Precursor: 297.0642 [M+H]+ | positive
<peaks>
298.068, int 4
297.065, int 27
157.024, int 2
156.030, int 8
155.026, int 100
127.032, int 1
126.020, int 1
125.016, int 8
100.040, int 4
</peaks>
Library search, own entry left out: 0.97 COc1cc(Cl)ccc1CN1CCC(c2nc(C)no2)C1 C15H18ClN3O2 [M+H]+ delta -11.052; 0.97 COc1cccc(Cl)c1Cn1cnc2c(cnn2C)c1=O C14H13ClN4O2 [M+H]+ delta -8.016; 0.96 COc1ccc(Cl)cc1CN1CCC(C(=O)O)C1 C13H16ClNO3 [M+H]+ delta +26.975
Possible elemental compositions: C12H5FN8O (-0.4 ppm), C14H8F4N2O (-1.2 ppm), C13H13ClN2O4 (+1.8 ppm), C6H15F3N4O2S2 (-6.5 ppm), C7H13F4N2O4P (+6.8 ppm); 59 CHNOPSFCl formulas within 10 ppm
So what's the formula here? C13H13ClN2O4
Best-matching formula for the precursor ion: C13H14ClN2O4+
Peak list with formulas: 155.026 C8H8ClO+, 125.016 C7H6Cl+, 100.040 C4H6NO2+
Diagnostic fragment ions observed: 125.016 = chlorobenzyl
Present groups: amide, methoxy, benzene ring, aryl chloride
Inferred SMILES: COc1cc(Cl)ccc1CNC(=O)c1cc(=O)n(C)o1
Instrument: Bruker timsTOF Pro 2
Which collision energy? 20 eV
Collision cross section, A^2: 176.4
